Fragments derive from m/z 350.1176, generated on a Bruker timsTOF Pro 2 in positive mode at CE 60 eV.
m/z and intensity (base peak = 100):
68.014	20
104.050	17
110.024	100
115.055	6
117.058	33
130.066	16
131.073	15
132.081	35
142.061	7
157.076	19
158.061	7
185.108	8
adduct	[M+H]+
formula	C16H19N3O4S
groups	amide; sulfonamide; benzene ring
smiles	Cc1ocnc1C(=O)N1CCCc2ccc(S(=O)(=O)N(C)C)cc21
